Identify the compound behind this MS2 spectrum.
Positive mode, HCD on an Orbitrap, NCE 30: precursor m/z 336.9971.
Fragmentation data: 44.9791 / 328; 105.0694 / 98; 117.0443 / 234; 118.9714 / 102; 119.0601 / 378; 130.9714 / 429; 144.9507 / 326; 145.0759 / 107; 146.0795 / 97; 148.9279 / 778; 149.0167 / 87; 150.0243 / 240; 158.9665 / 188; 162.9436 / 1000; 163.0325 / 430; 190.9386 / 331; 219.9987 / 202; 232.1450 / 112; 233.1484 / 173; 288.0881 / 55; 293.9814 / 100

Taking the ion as [M+H]+, the neutral mass is 336.9971 - 1.0073 = 335.9898 Da.
58 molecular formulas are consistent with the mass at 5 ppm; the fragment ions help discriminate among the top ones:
C8H14FO7PS2 -1.3 ppm, 69%
C12H9N4O2PS2 -1.9 ppm, 94%
C13H9ClN4OS2 -2.4 ppm, 92%
Product-ion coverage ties C13H9ClN4OS2 with C12H9N4O2PS2; formula assigned as C13H9ClN4OS2 (-2.4 ppm, RDBE 11).
Assigned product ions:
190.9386 C6H4ClOS2+, loss of C7H6N4
162.9436 C5H4ClS2+, loss of C8H6N4O
144.9507 C5H2ClOS+, loss of C8H8N4S
130.9714 C5H4ClS+, loss of C8H6N4OS
44.9791 CHS+, loss of C12H9ClN4OS
Fragment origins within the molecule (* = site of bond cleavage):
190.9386 *SCC(=O)c1ccc(Cl)s1
144.9507 *C(=O)c1ccc(Cl)s1
Confirmed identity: 1-(5-chloro-2-thienyl)-2-[(1-phenyl-1H-tetraazol-5-yl)sulfanyl]ethanone, C13H9ClN4OS2, O=C(CSc1nnnn1-c1ccccc1)c1ccc(Cl)s1
